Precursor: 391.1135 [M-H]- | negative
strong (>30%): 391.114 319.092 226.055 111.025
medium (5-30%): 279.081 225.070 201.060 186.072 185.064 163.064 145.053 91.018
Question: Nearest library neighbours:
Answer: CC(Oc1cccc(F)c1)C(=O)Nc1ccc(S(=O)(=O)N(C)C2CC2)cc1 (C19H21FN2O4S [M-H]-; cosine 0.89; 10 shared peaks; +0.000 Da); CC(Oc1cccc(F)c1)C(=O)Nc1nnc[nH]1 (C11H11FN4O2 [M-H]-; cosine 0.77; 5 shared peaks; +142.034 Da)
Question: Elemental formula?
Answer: C19H21FN2O4S
Question: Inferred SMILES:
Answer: Fc1cccc(OC(C)C(=O)Nc2ccc(S(=O)(=O)NCC3CC3)cc2)c1
Question: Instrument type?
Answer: Bruker timsTOF Pro 2
Question: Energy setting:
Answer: 20/40/60 eV combined
Question: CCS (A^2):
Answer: 206.4
